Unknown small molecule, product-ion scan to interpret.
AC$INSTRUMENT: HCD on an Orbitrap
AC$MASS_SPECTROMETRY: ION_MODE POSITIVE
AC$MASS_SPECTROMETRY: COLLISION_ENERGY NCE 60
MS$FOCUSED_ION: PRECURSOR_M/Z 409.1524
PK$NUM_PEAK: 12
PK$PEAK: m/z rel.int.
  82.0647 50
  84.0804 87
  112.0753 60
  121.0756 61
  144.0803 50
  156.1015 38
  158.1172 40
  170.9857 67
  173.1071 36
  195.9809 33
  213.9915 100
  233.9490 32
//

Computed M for [M+H]+: 409.1524 - 1.0073 = 408.1451
My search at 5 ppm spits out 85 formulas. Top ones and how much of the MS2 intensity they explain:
C11H21FN10O4S -0.2 ppm, 95%
C19H25N2O6P +0.2 ppm, 90%
C12H25N8O4PS -1.4 ppm, 95%
C13H25ClN8O3S -1.9 ppm, 90%
C18H24N4O5S -4.0 ppm, 95%
Parsimony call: C18H24N4O5S (-4.0 ppm, RDBE 9) beats C11H21FN10O4S, which covers the fragments equally but needs more heteroatom kinds.
Major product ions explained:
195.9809 C6H2N3O3S+, loss of C12H23NO2
158.1172 C8H16NO2+, loss of C10H9N3O3S
156.1015 C8H14NO2+, loss of C10H11N3O3S
112.0753 C6H10NO+, loss of C12H15N3O4S
84.0804 C5H10N+, loss of C13H15N3O5S; tetrahydropyridinium (piperidine type)
82.0647 C5H8N+, loss of C13H17N3O5S
Q: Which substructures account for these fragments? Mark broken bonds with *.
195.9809 *C(=O)c1snc2c(=O)n(*)c(=O)[nH]c12
158.1172 *N1CCC(C(=O)OCC)CC1
156.1015 *N1CCC(C(=O)OCC)CC1
84.0804 *C1CCN(*)CC1
Our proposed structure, CCCCn1c(=O)[nH]c2c(C(=O)N3CCC(C(=O)OCC)CC3)snc2c1=O, matches the formula C18H24N4O5S.
Caveat: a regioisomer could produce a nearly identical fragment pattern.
